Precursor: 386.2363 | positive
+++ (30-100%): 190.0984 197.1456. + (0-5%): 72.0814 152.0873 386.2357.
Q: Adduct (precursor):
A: [M+H]+
Q: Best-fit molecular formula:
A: C21H28FN5O
Q: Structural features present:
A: tertiary amine; urea; benzene ring; pyridine; pyrrolidine; aryl fluoride
Q: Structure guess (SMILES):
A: c1cc(CN(CCN(C)C)C(=O)Nc2cccnc2N2CCCC2)ccc1F
Q: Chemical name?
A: 3-[2-(dimethylamino)ethyl]-3-[(4-fluorophenyl)methyl]-1-[2-(pyrrolidin-1-yl)pyridin-3-yl]urea
Q: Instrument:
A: Bruker timsTOF Pro 2
Q: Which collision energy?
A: 20 eV
Q: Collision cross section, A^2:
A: 192.9
